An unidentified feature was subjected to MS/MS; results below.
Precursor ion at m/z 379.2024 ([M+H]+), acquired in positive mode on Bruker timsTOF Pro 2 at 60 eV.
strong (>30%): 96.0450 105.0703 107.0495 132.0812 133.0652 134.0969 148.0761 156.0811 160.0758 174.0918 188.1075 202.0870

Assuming [M+H]+, what neutral mass results? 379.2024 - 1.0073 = 378.1951 Da.
62 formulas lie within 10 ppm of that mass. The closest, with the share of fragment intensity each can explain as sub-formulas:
C16H26N8OS +0.3 ppm, 100%
C20H27FN2O4 -1.0 ppm, 100%
C23H26N2O3 +2.1 ppm, 100%
Tie-break: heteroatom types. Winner C23H26N2O3 (+2.1 ppm, RDBE 12); runner-up C16H26N8OS needs more element kinds.
Fragment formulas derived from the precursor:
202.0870 C12H12NO2+, loss of C11H15NO
188.1075 C12H14NO+, loss of C11H13NO2
160.0758 C10H10NO+, loss of C13H17NO2
134.0969 C9H12N+, loss of C14H15NO3
133.0652 C9H9O+, loss of C14H18N2O2
105.0703 C8H9+, loss of C15H18N2O3
96.0450 C5H6NO+, loss of C18H21NO2
Fragment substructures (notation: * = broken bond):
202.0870 *C1CC(=O)N(c2c(C)cccc2C)C1=O
188.1075 *C(*)N1CCC(c2ccc(O)cc2)CC1
160.0758 *CC(=O)N(*)c1c(C)cccc1C
105.0703 *c1c(C)cccc1C
Structure: Cc1cccc(C)c1N1C(=O)CC(N2CCC(c3ccc(O)cc3)CC2)C1=O (C23H26N2O3).
